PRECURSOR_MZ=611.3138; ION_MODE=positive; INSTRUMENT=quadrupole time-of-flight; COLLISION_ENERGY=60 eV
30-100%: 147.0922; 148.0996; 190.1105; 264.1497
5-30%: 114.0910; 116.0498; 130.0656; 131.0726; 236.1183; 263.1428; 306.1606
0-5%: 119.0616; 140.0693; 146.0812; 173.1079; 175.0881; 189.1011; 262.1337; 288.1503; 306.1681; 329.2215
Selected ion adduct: [2M+H]+. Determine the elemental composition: C19H19N3O. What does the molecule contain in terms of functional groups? amide; aniline nitrogen; nitrile; benzene ring. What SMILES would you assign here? CC(=O)N1CCCN(Cc2cccc(C#N)c2)c2ccccc21. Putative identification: 3-[(5-acetyl-2,3,4,5-tetrahydro-1H-1,5-benzodiazepin-1-yl)methyl]benzonitrile.
